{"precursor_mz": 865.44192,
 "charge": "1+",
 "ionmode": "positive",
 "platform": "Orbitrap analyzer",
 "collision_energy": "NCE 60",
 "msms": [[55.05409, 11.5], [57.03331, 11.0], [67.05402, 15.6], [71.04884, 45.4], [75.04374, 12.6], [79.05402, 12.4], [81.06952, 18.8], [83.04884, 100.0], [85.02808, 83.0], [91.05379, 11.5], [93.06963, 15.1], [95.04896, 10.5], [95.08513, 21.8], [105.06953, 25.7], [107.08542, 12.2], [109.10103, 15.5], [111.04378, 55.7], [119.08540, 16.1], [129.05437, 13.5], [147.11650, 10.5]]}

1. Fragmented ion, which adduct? [M+H]+
2. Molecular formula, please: C41H68O19
3. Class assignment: Terpene glycosides
4. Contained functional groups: ester, alcohol
5. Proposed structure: C=CC(C)(O)CCC=C(C)CCC=C(C)COC1OC(C)C(OC2OC(C)C(OC3OC(C)C(OC4OC(C)C(OC(C)=O)C(O)C4O)C(O)C3O)C(O)C2O)C(O)C1O
